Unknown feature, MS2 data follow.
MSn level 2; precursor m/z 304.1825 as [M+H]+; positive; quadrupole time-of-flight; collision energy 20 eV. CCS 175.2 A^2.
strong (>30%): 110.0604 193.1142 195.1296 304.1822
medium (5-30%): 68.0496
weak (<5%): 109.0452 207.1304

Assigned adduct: [M+H]+. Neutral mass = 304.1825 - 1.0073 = 303.1752 Da.
16 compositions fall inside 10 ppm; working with C17H22FN3O (+1.8 ppm; RDBE 8).
MS2 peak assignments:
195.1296 C11H16FN2+, loss of C6H7NO
193.1142 C11H14FN2+, loss of C6H9NO
110.0604 C6H8NO+, loss of C11H15FN2
68.0496 C4H6N+, loss of C13H17FN2O
Thus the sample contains 1-[(3,5-dimethyl-1,2-oxazol-4-yl)methyl]-4-[(2-fluorophenyl)methyl]piperazine (C17H22FN3O), drawn as Cc1noc(C)c1CN1CCN(Cc2ccccc2F)CC1.
